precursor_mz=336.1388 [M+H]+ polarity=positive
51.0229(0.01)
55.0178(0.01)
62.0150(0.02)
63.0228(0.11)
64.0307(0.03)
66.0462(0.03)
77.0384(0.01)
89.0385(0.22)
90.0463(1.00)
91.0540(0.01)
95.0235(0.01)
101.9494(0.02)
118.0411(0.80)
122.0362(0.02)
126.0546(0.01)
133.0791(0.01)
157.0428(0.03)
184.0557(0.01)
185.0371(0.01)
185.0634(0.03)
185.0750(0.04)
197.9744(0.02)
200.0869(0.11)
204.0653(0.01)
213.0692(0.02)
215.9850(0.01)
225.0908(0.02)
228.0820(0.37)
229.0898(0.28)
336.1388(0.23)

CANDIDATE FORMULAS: C13H22FN3O4S (+0.1 ppm), C11H24F3N3OS2 (+0.7 ppm), C21H18FNO2 (-1.9 ppm); 27 CHNOPSFCl formulas within 5 ppm
FORMULA: C21H18FNO2
RDBE: 13
SMILES: Cc1cccc(OCc2ccc(C(=O)Nc3ccc(F)cc3)cc2)c1
INSTRUMENT: Orbitrap ID-X, MSn scans merged into one pseudo-MS2
COLLISION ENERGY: NCE 20/30/40/60 merged
